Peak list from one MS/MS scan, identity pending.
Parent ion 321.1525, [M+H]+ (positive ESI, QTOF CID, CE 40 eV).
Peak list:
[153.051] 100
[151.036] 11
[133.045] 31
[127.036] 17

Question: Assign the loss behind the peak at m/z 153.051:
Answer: C7H12N4O
Question: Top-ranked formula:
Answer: C16H18F2N4O
Question: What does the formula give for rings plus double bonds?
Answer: 9
Question: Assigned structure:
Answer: OC1(Cn2ccnn2)CCN(CC=Cc2ccc(F)cc2F)C1
Question: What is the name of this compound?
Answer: 1-[3-(2,4-difluorophenyl)prop-2-en-1-yl]-3-[(1H-1,2,3-triazol-1-yl)methyl]pyrrolidin-3-ol
